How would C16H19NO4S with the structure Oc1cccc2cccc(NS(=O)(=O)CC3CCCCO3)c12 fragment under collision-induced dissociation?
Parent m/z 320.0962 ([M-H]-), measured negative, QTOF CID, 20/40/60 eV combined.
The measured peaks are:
Big peaks at m/z 158.0616 [C10H8NO-] / 320.0972 [C16H18NO4S-].
Mid-size peaks at m/z 157.0538 / 156.0462 [C10H6NO-].
